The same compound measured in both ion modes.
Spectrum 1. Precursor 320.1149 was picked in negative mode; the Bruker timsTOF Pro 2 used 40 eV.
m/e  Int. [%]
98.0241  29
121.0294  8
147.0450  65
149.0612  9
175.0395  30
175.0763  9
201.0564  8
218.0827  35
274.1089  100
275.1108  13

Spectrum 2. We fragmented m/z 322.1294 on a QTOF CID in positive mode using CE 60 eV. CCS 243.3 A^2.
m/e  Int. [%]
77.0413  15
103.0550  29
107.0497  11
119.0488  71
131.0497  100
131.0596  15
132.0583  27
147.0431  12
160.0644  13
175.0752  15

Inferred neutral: 321.1222 from 320.1149 as [M-H]-; 321.1221 from 322.1294 as [M+H]+
- What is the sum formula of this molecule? C16H19NO6
- Main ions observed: from the [M-H]- precursor, 274.1089 C15H16NO4-, 218.0827 C12H12NO3-, 175.0395 C10H7O3-, 147.0450 C9H7O2-, 98.0241 C4H4NO2-
- Molecular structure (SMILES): CC(O)(CNC(=O)C1CC1c1ccc2c(c1)OCCO2)C(=O)O
